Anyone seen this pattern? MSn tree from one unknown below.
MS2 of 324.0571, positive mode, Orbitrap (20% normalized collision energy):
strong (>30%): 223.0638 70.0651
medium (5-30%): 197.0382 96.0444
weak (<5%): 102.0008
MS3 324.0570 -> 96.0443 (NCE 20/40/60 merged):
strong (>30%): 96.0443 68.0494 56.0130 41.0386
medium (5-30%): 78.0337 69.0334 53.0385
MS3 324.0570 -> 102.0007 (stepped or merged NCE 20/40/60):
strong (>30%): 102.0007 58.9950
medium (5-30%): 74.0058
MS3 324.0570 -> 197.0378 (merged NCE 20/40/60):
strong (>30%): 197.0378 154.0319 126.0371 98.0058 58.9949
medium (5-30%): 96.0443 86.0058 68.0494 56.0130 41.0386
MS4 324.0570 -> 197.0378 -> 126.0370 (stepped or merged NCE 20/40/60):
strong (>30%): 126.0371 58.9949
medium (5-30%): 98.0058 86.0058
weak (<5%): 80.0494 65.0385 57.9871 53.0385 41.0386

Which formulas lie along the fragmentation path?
C14H15ClN3O2S+ -(C9H9ClN2OS)-> C5H6NO+
C14H15ClN3O2S+ -(C11H11ClN2O)-> C3H4NOS+
C14H15ClN3O2S+ -(C6H6ClN)-> C8H9N2O2S+ -(C2HNO2)-> C6H8NS+
adduct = [M+H]+
formula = C14H14ClN3O2S
smiles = O=C(Nc1ccccc1Cl)N1CCC(Oc2nccs2)C1
